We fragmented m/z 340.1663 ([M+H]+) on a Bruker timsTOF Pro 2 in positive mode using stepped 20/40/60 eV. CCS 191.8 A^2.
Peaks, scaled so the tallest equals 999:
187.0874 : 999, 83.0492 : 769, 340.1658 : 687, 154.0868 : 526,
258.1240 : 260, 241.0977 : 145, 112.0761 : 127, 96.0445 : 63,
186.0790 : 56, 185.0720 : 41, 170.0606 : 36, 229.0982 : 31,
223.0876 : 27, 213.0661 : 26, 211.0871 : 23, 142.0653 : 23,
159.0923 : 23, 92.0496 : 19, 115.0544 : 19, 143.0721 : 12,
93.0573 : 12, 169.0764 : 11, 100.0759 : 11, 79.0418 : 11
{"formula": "C19H21N3O3", "smiles": "CC1CC1C(=O)NCCC(=O)Nc1cccc(Oc2ccncc2)c1", "name": "3-[(2-methylcyclopropyl)formamido]-N-[3-(pyridin-4-yloxy)phenyl]propanamide"}
